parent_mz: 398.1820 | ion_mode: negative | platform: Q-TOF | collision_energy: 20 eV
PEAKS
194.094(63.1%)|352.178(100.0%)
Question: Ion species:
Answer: [M+HCOO]-
Question: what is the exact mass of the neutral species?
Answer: 353.1852
Question: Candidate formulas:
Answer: C16H27ClF3N3 (-2.2 ppm), C19H23N5O2 (-3.9 ppm), C16H32FNO2S2 (-5.8 ppm), C13H29Cl2N7 (-6.7 ppm), C16H24FN5O3 (-7.1 ppm); 31 CHNOPSFCl formulas within 10 ppm
Question: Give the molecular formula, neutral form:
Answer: C19H23N5O2
Question: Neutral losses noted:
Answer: CH2O2 (formic acid from the adduct) to 352.178
Question: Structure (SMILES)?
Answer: CC1Cc2c(C(=O)NCCc3nc4ccccc4n3C)n[nH]c2C(C)O1
